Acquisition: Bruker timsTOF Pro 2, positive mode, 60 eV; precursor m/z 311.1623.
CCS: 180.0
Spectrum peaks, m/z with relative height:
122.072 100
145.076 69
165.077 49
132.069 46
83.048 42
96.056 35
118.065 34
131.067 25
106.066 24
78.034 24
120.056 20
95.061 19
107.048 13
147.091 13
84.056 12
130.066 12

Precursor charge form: [M+H]+
From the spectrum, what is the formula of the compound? C16H18N6O
Structure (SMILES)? Cn1ccc2ccc(NC(=O)NC3CCc4ncnn4C3)cc21
